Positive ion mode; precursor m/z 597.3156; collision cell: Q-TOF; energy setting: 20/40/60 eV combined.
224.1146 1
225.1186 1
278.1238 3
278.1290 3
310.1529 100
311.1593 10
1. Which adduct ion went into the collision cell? [2M+Na]+
2. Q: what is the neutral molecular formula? C16H21N3O2
3. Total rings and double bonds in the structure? 8
